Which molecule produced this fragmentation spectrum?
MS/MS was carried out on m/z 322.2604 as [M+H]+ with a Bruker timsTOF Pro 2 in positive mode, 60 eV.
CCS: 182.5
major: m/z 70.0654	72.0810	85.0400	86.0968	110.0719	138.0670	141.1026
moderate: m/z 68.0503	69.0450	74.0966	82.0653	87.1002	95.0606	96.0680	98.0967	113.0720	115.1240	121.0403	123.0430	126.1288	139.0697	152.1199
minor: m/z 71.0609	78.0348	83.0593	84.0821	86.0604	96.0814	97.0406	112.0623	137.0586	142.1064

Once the [M+H]+ adduct is accounted for, M = 322.2604 - 1.0073 = 321.2531 Da.
Mass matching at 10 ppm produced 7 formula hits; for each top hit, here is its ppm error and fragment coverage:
C17H31N5O +0.8 ppm, 97%
C14H32FN5O2 -2.7 ppm, 49%
C15H36N3O2P -4.3 ppm, 49%
Fragment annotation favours C17H31N5O, with a +0.8 ppm error and RDBE of 5.
Proposed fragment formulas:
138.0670 C6H8N3O+, loss of C11H24N2
110.0719 C5H8N3+, loss of C12H24N2O
86.0968 C5H12N+, loss of C12H20N4O
85.0400 C3H5N2O+, loss of C14H27N3
70.0654 C4H8N+, loss of C13H24N4O; pyrrolinium (proline/pyrrolidine immonium)
Pieces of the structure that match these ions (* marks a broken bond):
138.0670 *C(=O)Nc1c(C)nn(*)c1C
110.0719 *Nc1c(C)nn(*)c1C
86.0968 *C(*)N(CC)CC
70.0654 *N(CC)CC
This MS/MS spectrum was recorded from CCN(CC)C1CCN(C(=O)Nc2c(C)nn(C(C)C)c2C)C1, which has the formula C17H31N5O.
